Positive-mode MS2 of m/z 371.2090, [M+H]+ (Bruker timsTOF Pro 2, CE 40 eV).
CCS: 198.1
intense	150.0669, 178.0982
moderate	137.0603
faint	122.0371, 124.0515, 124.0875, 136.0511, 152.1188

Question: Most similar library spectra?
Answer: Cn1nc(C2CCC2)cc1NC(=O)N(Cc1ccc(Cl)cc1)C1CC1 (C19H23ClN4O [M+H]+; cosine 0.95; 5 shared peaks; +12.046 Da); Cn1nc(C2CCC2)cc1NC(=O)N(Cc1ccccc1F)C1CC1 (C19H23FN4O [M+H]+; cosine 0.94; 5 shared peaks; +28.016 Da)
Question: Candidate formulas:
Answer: C16H34O7S (-2.2 ppm), C20H26N4O3 (+3.3 ppm), C18H28F2N4S (+3.9 ppm), C15H35ClN4S2 (+6.9 ppm); 54 CHNOPSFCl formulas within 10 ppm
Question: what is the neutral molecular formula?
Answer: C20H26N4O3
Question: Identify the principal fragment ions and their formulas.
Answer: 178.0982 C9H12N3O+, 150.0669 C7H8N3O+, 137.0603 C8H9O2+
Question: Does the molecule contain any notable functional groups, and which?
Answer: phenol; methoxy; urea; benzene ring; pyrazole
Question: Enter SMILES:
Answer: n1(C)nc(C2CCC2)cc1NC(=O)N(Cc1ccc(O)c(OC)c1)C1CC1
